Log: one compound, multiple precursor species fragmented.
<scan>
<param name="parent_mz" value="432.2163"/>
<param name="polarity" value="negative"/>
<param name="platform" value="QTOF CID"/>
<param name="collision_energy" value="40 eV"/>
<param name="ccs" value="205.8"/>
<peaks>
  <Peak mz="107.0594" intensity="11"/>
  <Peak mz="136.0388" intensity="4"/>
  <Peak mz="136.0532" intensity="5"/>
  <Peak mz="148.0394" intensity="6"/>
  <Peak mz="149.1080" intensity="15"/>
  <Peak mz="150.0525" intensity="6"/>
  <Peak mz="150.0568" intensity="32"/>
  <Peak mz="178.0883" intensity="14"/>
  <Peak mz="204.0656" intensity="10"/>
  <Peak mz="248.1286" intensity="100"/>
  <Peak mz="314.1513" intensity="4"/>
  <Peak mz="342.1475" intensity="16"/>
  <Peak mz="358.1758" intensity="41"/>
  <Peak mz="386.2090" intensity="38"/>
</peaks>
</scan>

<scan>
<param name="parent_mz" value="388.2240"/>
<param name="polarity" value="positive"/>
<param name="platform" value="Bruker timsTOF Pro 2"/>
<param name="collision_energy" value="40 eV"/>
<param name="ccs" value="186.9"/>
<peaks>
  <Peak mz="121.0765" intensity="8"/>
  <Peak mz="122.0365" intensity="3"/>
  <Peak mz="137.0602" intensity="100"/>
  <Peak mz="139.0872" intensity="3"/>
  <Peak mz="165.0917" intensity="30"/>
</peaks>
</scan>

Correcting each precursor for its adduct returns 387.2181 from 432.2163 as [M+HCOO]-, 387.2167 from 388.2240 as [M+H]+.
- Provide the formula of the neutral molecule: C21H29N3O4
- Annotate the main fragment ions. from the [M+H]+ precursor, 165.0917 C10H13O2+; 137.0602 C8H9O2+; 121.0765 C7H9N2+
- Connectivity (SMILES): C(=O)(NCc1ccc(OCC)c(OC)c1)C1CCOC1c1ccnn1C(C)C
- What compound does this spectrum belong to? (2S,3S)-N-[(4-ethoxy-3-methoxyphenyl)methyl]-2-[1-(propan-2-yl)-1H-pyrazol-5-yl]oxolane-3-carboxamide
